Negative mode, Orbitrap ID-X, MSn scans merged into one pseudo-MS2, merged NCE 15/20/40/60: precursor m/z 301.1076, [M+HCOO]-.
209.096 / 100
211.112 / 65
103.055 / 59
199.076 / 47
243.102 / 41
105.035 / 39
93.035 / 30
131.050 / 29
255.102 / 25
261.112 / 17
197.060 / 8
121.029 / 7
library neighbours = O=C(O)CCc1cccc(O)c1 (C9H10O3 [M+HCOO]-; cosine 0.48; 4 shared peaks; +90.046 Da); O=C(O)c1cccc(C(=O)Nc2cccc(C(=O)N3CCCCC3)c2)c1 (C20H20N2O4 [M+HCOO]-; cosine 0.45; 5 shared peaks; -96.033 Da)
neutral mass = 256.1099
candidate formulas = C8H20N2O5S (+0.4 ppm), C6H14F2N6O3 (-0.6 ppm), C11H17ClN4O (+1.2 ppm), C14H18F2S (-1.3 ppm), C16H16O3 (-2.1 ppm); 11 CHNOPSFCl formulas within 5 ppm
formula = C16H16O3
fragments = 243.102 C15H15O3-, 211.112 C15H15O-, 209.096 C15H13O-, 105.035 C7H5O-, 103.055 C8H7-
smiles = CC(C(=O)O)c1cccc(C(O)c2ccccc2)c1
